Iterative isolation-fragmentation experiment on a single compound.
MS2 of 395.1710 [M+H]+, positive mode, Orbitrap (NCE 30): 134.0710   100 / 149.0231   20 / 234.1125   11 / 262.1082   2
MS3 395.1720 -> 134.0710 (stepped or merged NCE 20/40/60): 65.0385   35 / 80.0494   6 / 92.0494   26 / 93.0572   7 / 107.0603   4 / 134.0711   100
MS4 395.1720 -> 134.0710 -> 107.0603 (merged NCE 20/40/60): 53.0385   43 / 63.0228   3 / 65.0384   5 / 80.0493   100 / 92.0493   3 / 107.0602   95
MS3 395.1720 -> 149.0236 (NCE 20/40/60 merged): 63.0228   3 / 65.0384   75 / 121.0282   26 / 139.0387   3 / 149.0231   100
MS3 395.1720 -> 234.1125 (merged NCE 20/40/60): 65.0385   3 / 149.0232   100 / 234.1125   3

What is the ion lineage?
C21H23N4O4+ -(C14H15NO4)-> C7H8N3+ -(CHN)-> C6H7N2+
C21H23N4O4+ -(C13H18N4O)-> C8H5O3+
C21H23N4O4+ -(C8H7N3O)-> C13H16NO3+
Q: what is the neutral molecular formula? C21H22N4O4
Annotation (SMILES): CCC(C)C(NC(=O)c1ccc2c(c1)OCO2)C(=O)Nc1nc2ccccc2[nH]1
So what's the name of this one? N-(1H-1,3-BENZODIAZOL-2-YL)-2-[(2H-1,3-BENZODIOXOL-5-YL)FORMAMIDO]-3-METHYLPENTANAMIDE
